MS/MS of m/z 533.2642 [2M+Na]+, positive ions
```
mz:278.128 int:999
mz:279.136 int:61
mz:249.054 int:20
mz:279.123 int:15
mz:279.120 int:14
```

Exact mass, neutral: 255.1372
Assigned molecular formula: C15H17N3O
Instrument: Bruker timsTOF Pro 2
Which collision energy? 60 eV
CCS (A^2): 246.1
